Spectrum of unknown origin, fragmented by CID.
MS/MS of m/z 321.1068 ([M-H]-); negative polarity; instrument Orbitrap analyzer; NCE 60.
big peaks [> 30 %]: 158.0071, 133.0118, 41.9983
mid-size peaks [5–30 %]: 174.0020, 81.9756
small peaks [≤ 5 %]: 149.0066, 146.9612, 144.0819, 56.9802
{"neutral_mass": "322.1140", "diagnostic_ions": "41.9983 = cyanate", "formula": "C19H18N2OS", "rdbe": "12", "groups": "amide, benzene ring, thiophene", "smiles": "Cc1cc(C)c(C=NNC(=O)c2csc3ccccc23)c(C)c1"}
